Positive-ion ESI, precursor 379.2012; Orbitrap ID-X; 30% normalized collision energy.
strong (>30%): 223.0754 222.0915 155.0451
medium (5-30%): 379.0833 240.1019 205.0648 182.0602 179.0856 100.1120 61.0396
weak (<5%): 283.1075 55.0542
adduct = [M+H]+
candidate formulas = C19H30F3O2P (+1.0 ppm), C23H26N2O3 (-1.1 ppm), C16H26N8OS (-2.9 ppm), C17H31ClN2O5 (+4.7 ppm); 31 CHNOPSFCl formulas within 5 ppm
formula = C23H26N2O3
fragments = 223.0754 C15H11O2+, 222.0915 C15H12NO+, 155.0451 C6H7N2O3+
smiles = C1(C(=O)OC2CCCCCC2)=C(C)NC(=O)NC1c1cccc2ccccc12
